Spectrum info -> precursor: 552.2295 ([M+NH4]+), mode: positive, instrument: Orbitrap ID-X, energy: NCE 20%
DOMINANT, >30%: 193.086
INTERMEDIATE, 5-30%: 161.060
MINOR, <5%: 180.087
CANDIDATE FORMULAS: C29H26N8OS (+1.2 ppm), C23H34O14 (+1.5 ppm), C30H28F2N2O5 (-1.8 ppm), C29H36Cl2O5 (+3.2 ppm), C20H32ClFN8O4S (+3.2 ppm); 239 CHNOPSFCl formulas within 5 ppm
FORMULA: C23H34O14
FRAGMENTS: 193.086 C11H13O3+; 161.060 C10H9O2+
CLASS: Organic oxygen compounds > Organooxygen compounds > Carbohydrates and carbohydrate conjugates
SMILES: COc1cc(C=CCOC2OC(CO)C(O)C(O)C2O)cc(OC)c1OC1OC(CO)C(O)C(O)C1O
NAME: Isosyringinoside
